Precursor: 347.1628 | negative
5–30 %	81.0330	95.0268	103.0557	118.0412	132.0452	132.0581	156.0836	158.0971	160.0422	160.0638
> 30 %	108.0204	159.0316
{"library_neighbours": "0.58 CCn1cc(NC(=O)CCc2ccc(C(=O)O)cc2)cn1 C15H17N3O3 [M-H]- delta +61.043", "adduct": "[M-H]-", "candidate_formulas": "C19H20N6O (+0.6 ppm), C10H26ClFN6O4 (+3.6 ppm), C10H27Cl2FN8 (-5.5 ppm); 55 CHNOPSFCl formulas within 10 ppm", "formula": "C19H20N6O", "fragments": "160.0638 C7H6N5-; 156.0836 C11H10N-; 108.0204 C4H2N3O-; 95.0268 C4H3N2O-; 81.0330 C5H5O-", "groups": "urea; benzene ring; pyrazole; pyrimidine", "smiles": "CCC1c2ccccc2CCN1C(=O)Nc1cnn(-c2ncccn2)c1", "name": "1-ethyl-N-[1-(pyrimidin-2-yl)-1H-pyrazol-4-yl]-1,2,3,4-tetrahydroisoquinoline-2-carboxamide", "instrument": "Bruker timsTOF Pro 2", "collision_energy": "60 eV", "ccs": "193.6"}
